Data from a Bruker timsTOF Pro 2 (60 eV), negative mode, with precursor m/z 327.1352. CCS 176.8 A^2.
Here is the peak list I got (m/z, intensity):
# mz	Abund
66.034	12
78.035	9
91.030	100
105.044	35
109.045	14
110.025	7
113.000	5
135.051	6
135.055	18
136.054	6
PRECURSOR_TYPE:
[M-H]-
Exact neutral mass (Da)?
328.1423
To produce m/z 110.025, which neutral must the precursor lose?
C13H15NO2
What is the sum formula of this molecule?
C18H20N2O4
Total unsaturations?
10
Structure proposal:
O=C(O)C1CN(C(=O)c2cccn2CCc2ccccc2)CCO1
